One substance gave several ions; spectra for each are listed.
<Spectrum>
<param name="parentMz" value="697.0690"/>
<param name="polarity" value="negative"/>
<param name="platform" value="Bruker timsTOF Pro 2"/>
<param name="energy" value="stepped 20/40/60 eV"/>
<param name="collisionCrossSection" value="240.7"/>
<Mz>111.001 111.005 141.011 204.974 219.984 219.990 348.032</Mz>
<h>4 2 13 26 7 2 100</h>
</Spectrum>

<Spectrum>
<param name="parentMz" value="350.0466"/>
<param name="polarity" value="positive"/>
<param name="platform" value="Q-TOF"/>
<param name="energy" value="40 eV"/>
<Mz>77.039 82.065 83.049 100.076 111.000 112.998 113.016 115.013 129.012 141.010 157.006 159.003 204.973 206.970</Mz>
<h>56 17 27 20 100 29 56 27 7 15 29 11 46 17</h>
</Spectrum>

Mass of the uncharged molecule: 349.0381 from 697.0690 as [2M-H]-; 349.0393 from 350.0466 as [M+H]+.
Elemental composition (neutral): C13H16ClNO6S. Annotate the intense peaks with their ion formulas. from the [2M-H]- precursor, 348.032 C13H15ClNO6S-, 219.984 C7H7ClNO3S-, 141.011 C7H6ClO-, 111.001 C6H4Cl-. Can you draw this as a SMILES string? COc1ccc(Cl)cc1S(=O)(=O)NC(C(=O)O)C1CCOC1.
